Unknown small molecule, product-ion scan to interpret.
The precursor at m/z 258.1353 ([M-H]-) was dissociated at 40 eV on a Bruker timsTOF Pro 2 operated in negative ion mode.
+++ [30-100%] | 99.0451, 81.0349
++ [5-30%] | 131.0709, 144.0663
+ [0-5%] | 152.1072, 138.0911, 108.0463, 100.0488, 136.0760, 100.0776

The [M-H]- assignment implies a neutral mass of 258.1353 + 1.0073 = 259.1426 Da.
For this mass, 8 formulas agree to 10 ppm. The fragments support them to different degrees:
C12H21NO5 +2.3 ppm, 98%
C10H18FN5O2 -7.2 ppm, 79%
C11H22N3O2P -9.2 ppm, 79%
C12H22ClN3O -9.9 ppm, 28%
Formula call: C12H21NO5 | +2.3 ppm | RDBE 3
Peak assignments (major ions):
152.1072 C9H14NO-, loss of C3H6O4
144.0663 C6H10NO3-, loss of C6H10O2
138.0911 C8H12NO-, loss of C4H8O4
131.0709 C6H11O3-, loss of C6H9NO2
99.0451 C5H7O2-, loss of C7H13NO3
81.0349 C5H5O-, loss of C7H15NO4
Candidate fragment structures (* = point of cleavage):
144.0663 *N1CCOC(CC(=O)O)C1
131.0709 *CCOC(C*)CC(=O)O
81.0349 *C(=O)CC(*)(C)C
Solution: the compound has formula C12H21NO5 and SMILES COC(C)(C)CC(=O)N1CCOC(CC(=O)O)C1.
